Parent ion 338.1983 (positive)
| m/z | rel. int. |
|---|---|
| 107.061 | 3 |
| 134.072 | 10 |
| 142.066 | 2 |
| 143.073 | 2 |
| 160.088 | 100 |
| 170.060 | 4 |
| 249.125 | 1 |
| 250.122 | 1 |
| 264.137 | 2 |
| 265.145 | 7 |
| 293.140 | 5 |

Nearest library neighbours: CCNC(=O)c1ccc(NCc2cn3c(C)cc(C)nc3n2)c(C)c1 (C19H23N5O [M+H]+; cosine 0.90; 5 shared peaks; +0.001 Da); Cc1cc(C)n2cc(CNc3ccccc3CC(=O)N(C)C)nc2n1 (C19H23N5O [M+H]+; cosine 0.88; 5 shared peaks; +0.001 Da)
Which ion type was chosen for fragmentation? [M+H]+
MolecularFormula: C19H23N5O
Which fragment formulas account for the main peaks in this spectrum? 265.145 C16H17N4+; 160.088 C9H10N3+; 134.072 C7H8N3+
Please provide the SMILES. Cc1cc(C)n2cc(CNc3ccc(C(=O)N(C)C)c(C)c3)nc2n1
MS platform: Bruker timsTOF Pro 2
Collision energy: 40 eV
CCS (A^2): 185.2
